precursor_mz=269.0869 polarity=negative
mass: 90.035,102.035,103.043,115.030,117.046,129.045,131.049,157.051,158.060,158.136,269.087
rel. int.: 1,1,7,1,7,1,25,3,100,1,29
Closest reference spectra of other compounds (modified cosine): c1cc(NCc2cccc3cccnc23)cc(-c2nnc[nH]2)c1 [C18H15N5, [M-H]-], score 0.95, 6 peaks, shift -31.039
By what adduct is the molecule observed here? [M-H]-
exact_mass_neutral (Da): 270.0939
Formulas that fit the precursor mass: C14H14N4S (+1.0 ppm), C10H19FO5S (+1.7 ppm), C11H15FN4OS (-3.3 ppm), C12H21Cl2FO (-4.3 ppm), C9H20FN2O2PS (-9.4 ppm); 28 CHNOPSFCl formulas within 10 ppm
Formula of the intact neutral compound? C14H14N4S
Interpreted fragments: 158.060 C8H6N4-, 103.043 C7H5N-
Degrees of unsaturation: 10
SMILES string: Cc1ccc(CNc2cccc(-c3nnc[nH]3)c2)s1
Instrument: Bruker timsTOF Pro 2
Collision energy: 20/40/60 eV combined
CCS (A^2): 172.3
